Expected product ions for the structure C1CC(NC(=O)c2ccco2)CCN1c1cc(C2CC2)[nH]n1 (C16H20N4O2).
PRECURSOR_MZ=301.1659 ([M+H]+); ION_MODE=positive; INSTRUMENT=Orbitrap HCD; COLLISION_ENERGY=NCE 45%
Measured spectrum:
Mz 55.0543 | i 2 | assignment C4H7+;
Mz 95.0129 | i 2 | assignment C5H3O2+;
Mz 108.0558 | i 2 | assignment C5H6N3+;
Mz 134.0716 | i 3 | assignment C7H8N3+;
Mz 136.0871 | i 100 | assignment C7H10N3+;
Mz 162.1030 | i 15 | assignment C9H12N3+;
Mz 188.1187 | i 4 | assignment C11H14N3+;
Mz 190.1343 | i 44 | assignment C11H16N3+
